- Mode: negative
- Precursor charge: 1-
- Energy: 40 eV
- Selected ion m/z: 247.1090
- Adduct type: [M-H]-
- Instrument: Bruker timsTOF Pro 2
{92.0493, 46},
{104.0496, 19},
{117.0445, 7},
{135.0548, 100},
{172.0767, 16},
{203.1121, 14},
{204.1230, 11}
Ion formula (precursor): C13H15N2O3-
Identify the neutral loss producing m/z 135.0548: C6H8O2
What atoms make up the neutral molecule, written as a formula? C13H16N2O3
Translate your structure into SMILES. Cc1cccc(C(=O)N2CCC(C)(C(=O)O)C2)n1
